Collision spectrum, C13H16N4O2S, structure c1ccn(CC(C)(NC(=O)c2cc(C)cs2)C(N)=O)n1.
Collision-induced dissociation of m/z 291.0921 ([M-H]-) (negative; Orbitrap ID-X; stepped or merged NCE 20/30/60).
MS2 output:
41.998 40 CNO-
67.030 72 C3H3N2-
97.011 31 C5H5S-
125.036 16 C5H5N2O2-
150.067 6 C7H8N3O-
180.049 14 C9H10NOS-
193.073 64 C8H9N4O2-
291.092 100 C13H15N4O2S-
